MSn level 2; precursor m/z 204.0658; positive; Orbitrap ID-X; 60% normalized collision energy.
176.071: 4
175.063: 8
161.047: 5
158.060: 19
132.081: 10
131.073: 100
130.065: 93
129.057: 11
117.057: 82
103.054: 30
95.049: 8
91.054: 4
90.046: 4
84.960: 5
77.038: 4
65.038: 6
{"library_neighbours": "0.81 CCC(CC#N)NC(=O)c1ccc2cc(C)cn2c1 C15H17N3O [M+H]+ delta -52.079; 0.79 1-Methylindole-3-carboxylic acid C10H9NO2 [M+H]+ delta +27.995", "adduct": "[M+H]+", "neutral_mass": "203.0582", "candidate_formulas": "C11H9NO3 (+1.4 ppm), C9H11F2NS (+2.4 ppm), C6H12F3NOS (-3.2 ppm), C8H10FNO4 (-4.2 ppm)", "formula": "C11H9NO3", "precursor_ion": "C11H10NO3+", "fragments": "131.073 C9H9N+; 130.065 C9H8N+; 117.057 C8H7N+", "smiles": "Cc1nc(-c2ccco2)ccc1C(=O)O"}
